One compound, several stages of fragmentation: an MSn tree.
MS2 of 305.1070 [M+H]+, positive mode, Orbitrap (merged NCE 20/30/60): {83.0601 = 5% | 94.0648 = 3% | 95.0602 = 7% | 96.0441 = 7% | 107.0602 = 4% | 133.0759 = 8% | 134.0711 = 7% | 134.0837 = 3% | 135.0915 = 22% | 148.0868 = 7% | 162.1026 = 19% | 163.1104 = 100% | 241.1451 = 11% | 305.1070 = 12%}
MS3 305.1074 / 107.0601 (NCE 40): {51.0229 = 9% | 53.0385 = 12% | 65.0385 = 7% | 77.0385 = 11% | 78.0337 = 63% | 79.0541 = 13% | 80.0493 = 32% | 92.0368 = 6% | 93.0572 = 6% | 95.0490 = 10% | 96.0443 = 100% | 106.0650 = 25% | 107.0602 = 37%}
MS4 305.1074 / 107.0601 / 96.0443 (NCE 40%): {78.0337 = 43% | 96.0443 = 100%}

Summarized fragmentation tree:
C14H17N4O2S+, minus C8H10N2O2S gives C6H7N2+
Formula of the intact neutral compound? C14H16N4O2S. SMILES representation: Cn1cc(C2=CCCN(S(=O)(=O)c3ccccn3)C2)cn1.
